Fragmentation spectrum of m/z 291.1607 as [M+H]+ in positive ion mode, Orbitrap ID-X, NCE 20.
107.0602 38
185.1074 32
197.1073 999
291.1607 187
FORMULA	C18H18N4
FRAGMENTS	197.1073 C13H13N2+, 185.1074 C12H13N2+, 107.0602 C6H7N2+
CLASS	Benzenoids > Benzene and substituted derivatives > Benzylamines
SMILES	c1ccc(NCc2ccc(CNc3ccccn3)cc2)nc1
